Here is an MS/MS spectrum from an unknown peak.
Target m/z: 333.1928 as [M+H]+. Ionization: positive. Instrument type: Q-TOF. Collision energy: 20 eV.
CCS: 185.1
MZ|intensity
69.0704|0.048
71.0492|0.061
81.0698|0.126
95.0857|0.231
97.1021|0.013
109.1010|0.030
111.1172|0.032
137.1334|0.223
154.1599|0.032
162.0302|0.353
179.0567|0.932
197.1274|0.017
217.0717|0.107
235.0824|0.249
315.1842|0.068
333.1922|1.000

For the [M+H]+ case the neutral comes to 333.1928 - 1.0073 = 332.1855 Da.
The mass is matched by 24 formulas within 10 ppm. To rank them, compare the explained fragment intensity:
C17H24N4O3 +2.1 ppm, 100%
C12H25ClN8O +4.6 ppm, 100%
C11H25N8O2P +5.2 ppm, 100%
C15H23F3N4O +9.4 ppm, 100%
Equal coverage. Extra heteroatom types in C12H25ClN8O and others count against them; C17H24N4O3 stands (+2.1 ppm, RDBE 8).
Going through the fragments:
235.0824 C10H11N4O3+, loss of C7H14
217.0717 C10H9N4O2+, loss of C7H16O
179.0567 C7H7N4O2+, loss of C10H18O
162.0302 C7H4N3O2+, loss of C10H21NO
137.1334 C10H17+, loss of C7H8N4O3
95.0857 C7H11+, loss of C10H14N4O3
81.0698 C6H9+, loss of C11H16N4O3
Assign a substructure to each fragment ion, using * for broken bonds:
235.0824 *OCCC(*)NC(=O)c1ccc2[nH]c(=O)[nH]c2n1
179.0567 *NC(=O)c1ccc2[nH]c(=O)[nH]c2n1
162.0302 *C(=O)c1ccc2[nH]c(=O)[nH]c2n1
95.0857 *CC(*)C(CC)CC
So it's CCC(CC)C1CC(NC(=O)c2ccc3[nH]c(=O)[nH]c3n2)CCO1, which fits C17H24N4O3.
